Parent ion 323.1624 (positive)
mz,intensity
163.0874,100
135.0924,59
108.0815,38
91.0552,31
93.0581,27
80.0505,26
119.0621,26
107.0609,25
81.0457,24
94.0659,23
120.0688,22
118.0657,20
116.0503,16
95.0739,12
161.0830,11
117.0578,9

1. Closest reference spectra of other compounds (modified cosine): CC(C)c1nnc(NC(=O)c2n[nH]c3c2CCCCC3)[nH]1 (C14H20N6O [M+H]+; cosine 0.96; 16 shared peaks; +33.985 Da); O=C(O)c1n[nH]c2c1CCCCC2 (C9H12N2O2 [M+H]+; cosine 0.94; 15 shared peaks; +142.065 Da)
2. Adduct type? [M+H]+
3. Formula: C17H18N6O
4. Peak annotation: 163.0874 C9H11N2O+; 135.0924 C8H11N2+; 120.0688 C7H8N2+; 119.0621 C7H7N2+; 107.0609 C6H7N2+; 94.0659 C6H8N+; 93.0581 C6H7N+; 81.0457 C4H5N2+
5. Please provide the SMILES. O=C(Nc1cccc(-c2nnc[nH]2)c1)c1n[nH]c2c1CCCCC2
6. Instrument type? Bruker timsTOF Pro 2
7. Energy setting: 60 eV
8. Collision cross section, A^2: 188.3
